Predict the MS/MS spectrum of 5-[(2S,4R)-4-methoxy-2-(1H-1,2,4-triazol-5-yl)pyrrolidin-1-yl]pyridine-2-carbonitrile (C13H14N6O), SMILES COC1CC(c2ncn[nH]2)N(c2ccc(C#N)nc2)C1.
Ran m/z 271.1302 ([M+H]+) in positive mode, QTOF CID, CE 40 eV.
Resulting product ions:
117.0449 26 C7H5N2+
120.0560 11 C6H6N3+
132.0561 15 C7H6N3+
143.0607 8 C9H7N2+
144.0560 34 C8H6N3+
156.0565 5 C9H6N3+
161.0586 6
170.0715 100 C10H8N3+
176.0819 10 C9H10N3O+
202.0978 6 C11H12N3O+
